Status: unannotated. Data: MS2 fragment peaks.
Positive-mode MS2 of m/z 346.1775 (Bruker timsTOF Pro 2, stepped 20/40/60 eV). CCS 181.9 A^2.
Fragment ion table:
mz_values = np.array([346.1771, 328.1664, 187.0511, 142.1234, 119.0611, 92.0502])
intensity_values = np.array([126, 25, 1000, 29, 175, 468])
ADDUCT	[M+H]+
NEUTRAL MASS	345.1689
FRAGMENTS	187.0511 C10H7N2O2+, 119.0611 C7H7N2+, 92.0502 C6H6N+
FORMULA	C18H23N3O4
RDBE	9
SMILES	COCC1CN(C(=O)c2cnc3cc(C)ccn3c2=O)CC(C)(C)O1
